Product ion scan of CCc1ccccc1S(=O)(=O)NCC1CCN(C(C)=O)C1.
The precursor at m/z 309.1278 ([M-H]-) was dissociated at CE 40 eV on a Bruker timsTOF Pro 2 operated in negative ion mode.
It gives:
{"mzs": [267.1179, 169.0329, 184.0441, 309.1286, 203.1556, 120.0816, 64.9712, 163.0545, 205.0660, 91.9819, 201.1403, 149.0065, 161.0388], "intensities": [100, 20, 18, 12, 6, 5, 4, 3, 3, 3, 2, 2, 2]}
CCS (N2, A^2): 175.0
